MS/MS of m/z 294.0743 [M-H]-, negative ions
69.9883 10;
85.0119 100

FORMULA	C13H17N3OS2
PRECURSOR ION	C13H16N3OS2-
SMILES	CC(C)C(NC(=O)c1snnc1CC)c1cccs1
INSTRUMENT	Bruker timsTOF Pro 2
COLLISION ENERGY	20 eV
CCS	166.7
